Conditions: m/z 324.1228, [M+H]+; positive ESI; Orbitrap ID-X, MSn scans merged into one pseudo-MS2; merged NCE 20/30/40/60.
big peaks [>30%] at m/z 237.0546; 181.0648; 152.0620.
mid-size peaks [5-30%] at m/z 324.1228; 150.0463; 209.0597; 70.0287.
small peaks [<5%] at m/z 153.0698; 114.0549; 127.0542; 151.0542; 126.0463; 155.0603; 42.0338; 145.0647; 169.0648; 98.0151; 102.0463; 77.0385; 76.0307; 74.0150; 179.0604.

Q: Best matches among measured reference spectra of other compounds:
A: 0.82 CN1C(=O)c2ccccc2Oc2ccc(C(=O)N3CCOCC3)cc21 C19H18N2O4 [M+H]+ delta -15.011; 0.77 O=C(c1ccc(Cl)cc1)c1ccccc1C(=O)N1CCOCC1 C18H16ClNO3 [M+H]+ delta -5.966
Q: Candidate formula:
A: C19H17NO4
Q: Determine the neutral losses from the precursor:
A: C4H9NO (morpholine) to 237.0546
Q: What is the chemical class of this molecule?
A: Phenylpropanoids and polyketides / 2-arylbenzofuran flavonoids
Q: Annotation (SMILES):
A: O=C(c1c(-c2ccccc2)oc2ccc(O)cc12)N1CCOCC1
